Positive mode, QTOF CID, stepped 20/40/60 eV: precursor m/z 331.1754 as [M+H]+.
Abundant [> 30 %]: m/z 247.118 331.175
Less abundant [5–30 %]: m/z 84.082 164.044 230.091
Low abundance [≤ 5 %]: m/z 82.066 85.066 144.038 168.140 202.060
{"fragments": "247.118 C10H14F3N4+; 164.044 C5H5F3N3+; 84.082 C5H10N+", "formula": "C15H21F3N4O", "smiles": "CC(C)CC(=O)N1CCC(Nc2ccc(C(F)(F)F)nn2)CC1", "name": "3-methyl-1-(4-{[6-(trifluoromethyl)pyridazin-3-yl]amino}piperidin-1-yl)butan-1-one"}
